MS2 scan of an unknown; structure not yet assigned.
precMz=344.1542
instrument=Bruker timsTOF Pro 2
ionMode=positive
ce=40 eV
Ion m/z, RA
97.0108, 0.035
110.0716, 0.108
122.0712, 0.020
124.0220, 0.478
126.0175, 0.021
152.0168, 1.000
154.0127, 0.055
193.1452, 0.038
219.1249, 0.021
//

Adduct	[M+H]+
Formula	C17H21N5OS
Smiles	CN(c1cccnn1)C1CCN(C(=O)c2cnc(C3CC3)s2)CC1
